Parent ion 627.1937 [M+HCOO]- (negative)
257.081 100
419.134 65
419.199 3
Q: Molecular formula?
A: C27H34O14
Q: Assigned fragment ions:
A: 419.134 C21H23O9-, 257.081 C15H13O4-
Q: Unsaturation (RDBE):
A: 11
Q: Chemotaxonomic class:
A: Stilbenes
Q: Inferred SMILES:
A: COc1cc(C=Cc2cc(O)cc(OC3OC(CO)C(O)C(O)C3O)c2)ccc1OC1OC(CO)C(O)C(O)C1O
Q: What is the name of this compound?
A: Gnetifolin K
Q: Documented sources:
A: Gnetum gnemon
Q: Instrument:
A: Orbitrap ID-X
Q: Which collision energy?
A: NCE 20%
